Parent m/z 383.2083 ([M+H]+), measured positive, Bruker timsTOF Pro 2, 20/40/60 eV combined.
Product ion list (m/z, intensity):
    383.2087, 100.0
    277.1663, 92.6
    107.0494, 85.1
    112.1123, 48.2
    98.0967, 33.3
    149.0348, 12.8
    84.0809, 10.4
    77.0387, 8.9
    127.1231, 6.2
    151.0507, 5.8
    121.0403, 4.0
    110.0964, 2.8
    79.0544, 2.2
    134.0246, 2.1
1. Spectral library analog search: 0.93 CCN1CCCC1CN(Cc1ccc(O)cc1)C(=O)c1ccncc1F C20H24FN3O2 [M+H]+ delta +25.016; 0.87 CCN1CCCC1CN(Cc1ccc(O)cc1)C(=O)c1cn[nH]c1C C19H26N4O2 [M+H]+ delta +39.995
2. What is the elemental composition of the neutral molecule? C21H26N4O3
3. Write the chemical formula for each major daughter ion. 277.1663 C14H21N4O2+, 112.1123 C7H14N+, 107.0494 C7H7O+
4. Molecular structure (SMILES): CCN1CCCC1CN(Cc1ccc(O)cc1)C(=O)c1ccc(C(N)=O)nc1
